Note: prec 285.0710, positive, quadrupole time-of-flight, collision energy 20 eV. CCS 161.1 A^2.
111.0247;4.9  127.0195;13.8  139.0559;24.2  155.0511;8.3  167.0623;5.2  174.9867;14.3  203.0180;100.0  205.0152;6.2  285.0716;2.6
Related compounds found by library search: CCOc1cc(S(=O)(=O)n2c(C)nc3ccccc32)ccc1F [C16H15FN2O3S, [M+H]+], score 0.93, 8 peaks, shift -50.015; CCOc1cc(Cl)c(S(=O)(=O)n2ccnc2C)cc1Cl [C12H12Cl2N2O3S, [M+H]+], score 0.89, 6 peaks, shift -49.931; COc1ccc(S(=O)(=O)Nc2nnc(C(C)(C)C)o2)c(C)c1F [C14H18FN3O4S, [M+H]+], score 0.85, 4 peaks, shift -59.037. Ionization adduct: [M+H]+. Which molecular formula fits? C12H13FN2O3S. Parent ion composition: C12H14FN2O3S+. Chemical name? 1-(3-ethoxy-4-fluorobenzenesulfonyl)-3-methyl-1H-pyrazole. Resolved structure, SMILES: CCOc1cc(S(=O)(=O)n2ccc(C)n2)ccc1F.
